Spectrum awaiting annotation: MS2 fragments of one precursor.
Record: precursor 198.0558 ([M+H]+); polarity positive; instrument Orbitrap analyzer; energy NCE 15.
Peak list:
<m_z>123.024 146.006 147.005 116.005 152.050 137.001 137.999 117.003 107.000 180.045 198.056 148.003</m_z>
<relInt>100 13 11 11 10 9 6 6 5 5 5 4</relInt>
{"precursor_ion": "C9H9FNO3+", "formula": "C9H8FNO3", "smiles": "O=C(O)CNC(=O)c1ccccc1F"}
